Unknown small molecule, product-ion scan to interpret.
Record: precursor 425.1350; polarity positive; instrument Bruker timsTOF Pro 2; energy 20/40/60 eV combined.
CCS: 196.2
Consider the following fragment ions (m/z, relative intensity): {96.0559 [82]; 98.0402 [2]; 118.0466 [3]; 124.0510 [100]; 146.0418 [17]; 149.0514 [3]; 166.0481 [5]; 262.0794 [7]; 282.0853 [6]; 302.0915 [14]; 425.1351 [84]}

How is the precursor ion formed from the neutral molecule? [M+H]+
Formula, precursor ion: C18H17F4N6O2+
m/z 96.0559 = C4H6N3+
Neutral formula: C18H16F4N6O2
Which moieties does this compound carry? amide, benzene ring, pyrrolidine, trifluoromethyl, aryl fluoride
Propose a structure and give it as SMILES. O=C(CCc1nnc[nH]1)N1CCC(c2nc(-c3ccc(F)cc3)no2)(C(F)(F)F)C1
